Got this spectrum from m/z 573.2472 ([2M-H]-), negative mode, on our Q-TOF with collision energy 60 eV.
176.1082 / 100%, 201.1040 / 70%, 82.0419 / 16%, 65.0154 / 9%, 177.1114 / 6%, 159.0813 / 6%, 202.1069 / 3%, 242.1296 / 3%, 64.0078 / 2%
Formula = C15H17N3O3
Fragments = 176.1082 C11H14NO-; 159.0813 C11H11O-; 82.0419 C3H4N3-; 65.0154 C3HN2-
Rdbe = 9
Name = 5-[3-(2-methylphenyl)butanamido]-1H-pyrazole-3-carboxylic acid
Smiles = Cc1ccccc1C(C)CC(=O)Nc1cc(C(=O)O)n[nH]1
